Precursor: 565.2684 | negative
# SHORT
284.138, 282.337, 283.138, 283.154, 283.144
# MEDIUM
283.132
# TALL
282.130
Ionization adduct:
[2M-H]-
Provide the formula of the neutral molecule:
C15H19F2NO2
Deduce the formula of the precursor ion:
C30H37F4N2O4-
Instrument:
Bruker timsTOF Pro 2
Energy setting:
60 eV
Collision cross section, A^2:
239.3
